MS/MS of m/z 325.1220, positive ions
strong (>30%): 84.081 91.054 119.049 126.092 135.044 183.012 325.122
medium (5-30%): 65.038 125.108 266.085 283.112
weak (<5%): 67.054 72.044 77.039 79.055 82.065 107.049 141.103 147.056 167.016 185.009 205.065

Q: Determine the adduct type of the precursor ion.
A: [M+H]+
Q: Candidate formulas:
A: C15H20N2O4S (+1.1 ppm), C14H18FN4O2P (-1.3 ppm), C13H23ClFN2O2P (-6.9 ppm), C8H20F3N4O4P (-8.3 ppm); 59 CHNOPSFCl formulas within 10 ppm
Q: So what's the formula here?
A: C15H20N2O4S
Q: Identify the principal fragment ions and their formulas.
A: 183.012 C8H7O3S+, 119.049 C8H7O+, 84.081 C5H10N+
Q: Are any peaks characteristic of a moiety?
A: 91.054 = benzyl/tropylium, 84.081 = tetrahydropyridinium (piperidine type)
Q: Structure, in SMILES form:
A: c1c(S(=O)(=O)NC2CCN(C(C)=O)CC2)ccc2c1CCO2
Q: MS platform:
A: Bruker timsTOF Pro 2
Q: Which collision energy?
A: stepped 20/40/60 eV
Q: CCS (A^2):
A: 174.4
